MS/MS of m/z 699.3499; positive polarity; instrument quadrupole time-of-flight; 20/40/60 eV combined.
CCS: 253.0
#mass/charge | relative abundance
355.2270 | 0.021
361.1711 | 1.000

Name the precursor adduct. [2M+Na]+. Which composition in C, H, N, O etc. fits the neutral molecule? C18H24F2N2O2.
